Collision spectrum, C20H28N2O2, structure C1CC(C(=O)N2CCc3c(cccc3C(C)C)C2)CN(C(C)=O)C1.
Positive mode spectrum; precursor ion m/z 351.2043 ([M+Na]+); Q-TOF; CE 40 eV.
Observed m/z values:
- over 30%: 91.056, 145.030, 152.058, 351.207
- 5 to 30%: 185.118
- up to 5%: 300.199
